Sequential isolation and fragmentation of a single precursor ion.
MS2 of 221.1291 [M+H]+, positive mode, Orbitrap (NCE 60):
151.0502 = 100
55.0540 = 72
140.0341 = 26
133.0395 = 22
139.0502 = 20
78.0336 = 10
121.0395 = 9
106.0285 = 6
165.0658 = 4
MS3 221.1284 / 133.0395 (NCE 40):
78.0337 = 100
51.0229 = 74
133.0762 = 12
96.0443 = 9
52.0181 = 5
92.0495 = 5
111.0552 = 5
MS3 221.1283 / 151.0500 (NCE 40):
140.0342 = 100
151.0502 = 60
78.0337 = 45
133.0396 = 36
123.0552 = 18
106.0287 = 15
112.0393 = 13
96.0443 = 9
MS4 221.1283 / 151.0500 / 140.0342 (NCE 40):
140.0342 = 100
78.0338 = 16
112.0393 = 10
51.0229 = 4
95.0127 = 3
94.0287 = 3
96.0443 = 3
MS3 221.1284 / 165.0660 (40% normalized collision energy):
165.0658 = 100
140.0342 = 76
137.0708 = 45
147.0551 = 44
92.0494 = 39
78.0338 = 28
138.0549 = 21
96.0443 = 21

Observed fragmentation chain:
C12H17N2O2+, minus C5H12O gives C7H5N2O+
C12H17N2O2+, minus C5H10 gives C7H7N2O2+
C12H17N2O2+, minus C4H8 gives C8H9N2O2+
Formula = C12H16N2O2
Smiles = O=C(O)c1ccc(N2CCCCCC2)nc1
